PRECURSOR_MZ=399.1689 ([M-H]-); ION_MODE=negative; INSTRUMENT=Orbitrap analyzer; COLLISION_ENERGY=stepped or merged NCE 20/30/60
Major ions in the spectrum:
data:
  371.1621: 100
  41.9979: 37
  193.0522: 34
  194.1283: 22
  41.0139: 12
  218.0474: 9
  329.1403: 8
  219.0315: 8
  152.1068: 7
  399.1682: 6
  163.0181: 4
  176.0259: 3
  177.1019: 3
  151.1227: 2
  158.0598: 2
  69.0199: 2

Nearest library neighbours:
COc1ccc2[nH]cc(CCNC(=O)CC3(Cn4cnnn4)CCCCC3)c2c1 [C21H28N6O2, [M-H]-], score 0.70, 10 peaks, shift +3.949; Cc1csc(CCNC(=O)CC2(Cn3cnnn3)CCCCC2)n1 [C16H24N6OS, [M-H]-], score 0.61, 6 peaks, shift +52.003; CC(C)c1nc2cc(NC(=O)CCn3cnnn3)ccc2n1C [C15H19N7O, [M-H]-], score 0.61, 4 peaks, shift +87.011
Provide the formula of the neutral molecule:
C20H25ClN6O
Number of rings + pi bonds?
11
Which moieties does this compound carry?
amide, benzene ring, indole, aryl chloride
Structural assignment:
O=C(CC1(Cn2cnnn2)CCCCC1)NCCc1c[nH]c2ccc(Cl)cc12
